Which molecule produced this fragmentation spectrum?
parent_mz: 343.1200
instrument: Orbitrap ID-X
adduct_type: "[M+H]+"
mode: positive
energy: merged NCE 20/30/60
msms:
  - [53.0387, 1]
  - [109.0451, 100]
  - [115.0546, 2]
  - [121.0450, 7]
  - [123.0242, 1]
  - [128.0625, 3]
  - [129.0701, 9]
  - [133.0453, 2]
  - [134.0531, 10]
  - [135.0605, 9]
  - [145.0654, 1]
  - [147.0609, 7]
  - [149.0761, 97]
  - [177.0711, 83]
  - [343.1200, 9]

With [M+H]+ as the ion type, we get M = 343.1200 - 1.0073 = 342.1127.
Formula: C17H15FN4O3, -0.3 ppm, RDBE 12 (one of 41 candidates at 5 ppm).
The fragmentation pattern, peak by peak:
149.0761 C10H10F+, loss of C7H6N4O3
135.0605 C9H8F+, loss of C8H8N4O3
134.0531 C9H7F+, loss of C8H9N4O3
129.0701 C10H9+, loss of C7H7FN4O3
109.0451 C7H6F+, loss of C10H10N4O3; fluorobenzyl
Candidate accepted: c1c(-c2noc(C3(Cc4ccc(F)cc4)CC3)n2)c(=O)[nH]c(=O)n1C, C17H15FN4O3.
